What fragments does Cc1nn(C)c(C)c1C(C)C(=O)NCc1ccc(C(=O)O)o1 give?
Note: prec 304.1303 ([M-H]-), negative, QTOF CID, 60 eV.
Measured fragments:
180.1109[4%] | 163.0889[2%] C9H11N2O- | 148.0832[2%] | 148.0652[3%] C8H8N2O- | 96.0454[100%] C5H6NO- |
94.0297[54%] C5H4NO- | 81.0221[23%] | 79.0195[6%] C5H3O- | 67.0182[4%] C4H3O-
